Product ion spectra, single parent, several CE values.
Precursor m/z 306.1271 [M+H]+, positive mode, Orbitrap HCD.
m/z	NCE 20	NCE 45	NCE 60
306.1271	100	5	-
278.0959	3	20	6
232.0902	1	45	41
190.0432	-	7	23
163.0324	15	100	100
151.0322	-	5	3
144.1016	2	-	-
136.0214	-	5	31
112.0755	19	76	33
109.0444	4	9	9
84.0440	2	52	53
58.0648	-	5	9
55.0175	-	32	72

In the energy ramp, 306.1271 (C15H20N3O2S+) starts as the base peak and 163.0324 (C8H7N2S+) ends as it.
Q: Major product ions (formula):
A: 278.0959 C13H16N3O2S+; 232.0902 C12H14N3S+; 190.0432 C9H8N3S+; 163.0324 C8H7N2S+; 136.0214 C7H6NS+; 112.0755 C6H10NO+; 84.0440 C4H6NO+; 55.0175 C3H3O+
Q: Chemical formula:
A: C15H19N3O2S
Q: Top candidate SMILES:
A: COCCCNC(=O)C1CN(c2nc3ccccc3s2)C1
